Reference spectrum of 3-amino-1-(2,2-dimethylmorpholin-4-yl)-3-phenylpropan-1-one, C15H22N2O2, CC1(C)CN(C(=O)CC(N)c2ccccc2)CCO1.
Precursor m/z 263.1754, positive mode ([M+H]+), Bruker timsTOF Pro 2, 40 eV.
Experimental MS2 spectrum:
142.087 -> I=100 [C7H12NO2+]
106.066 -> I=99 [C7H8N+]
70.030 -> I=64 [C3H4NO+]
73.066 -> I=45 [C4H9O+]
131.050 -> I=29 [C9H7O+]
116.108 -> I=26 [C6H14NO+]
79.055 -> I=20 [C6H7+]
88.040 -> I=19 [C3H6NO2+]
103.056 -> I=18 [C8H7+]
114.092 -> I=8 [C6H12NO+]
105.070 -> I=5 [C8H9+]
98.097 -> I=5 [C6H12N+]
204.138 -> I=5 [C13H18NO+]
158.118 -> I=4 [C8H16NO2+]
100.076 -> I=4 [C5H10NO+]
77.040 -> I=4 [C6H5+]
Collision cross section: 166.6
